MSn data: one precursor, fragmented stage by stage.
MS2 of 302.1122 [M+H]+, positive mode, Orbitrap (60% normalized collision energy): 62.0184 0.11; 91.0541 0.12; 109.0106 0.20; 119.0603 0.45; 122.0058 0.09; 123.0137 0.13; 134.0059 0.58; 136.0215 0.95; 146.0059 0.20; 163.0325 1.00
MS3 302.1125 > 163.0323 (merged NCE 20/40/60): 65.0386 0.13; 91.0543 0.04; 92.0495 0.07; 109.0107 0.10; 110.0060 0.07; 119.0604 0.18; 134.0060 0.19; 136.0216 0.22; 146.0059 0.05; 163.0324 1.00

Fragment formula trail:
C16H17FN3S+ -(C8H10FN)-> C8H7N2S+
Give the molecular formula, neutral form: C16H16FN3S. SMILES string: Fc1ccc(CCNCc2cn[nH]c2-c2cccs2)cc1.
